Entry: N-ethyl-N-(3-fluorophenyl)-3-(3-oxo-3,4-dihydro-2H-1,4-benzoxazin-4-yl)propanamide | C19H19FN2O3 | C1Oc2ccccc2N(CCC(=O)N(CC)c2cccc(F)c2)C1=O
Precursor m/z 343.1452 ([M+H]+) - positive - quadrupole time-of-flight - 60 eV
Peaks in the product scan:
s (>30%)	107.0497 134.0610
m (5-30%)	77.0390 79.0549 106.0657 150.0557
w (<5%)	91.0548 112.0565 122.0608 140.0875 162.0557
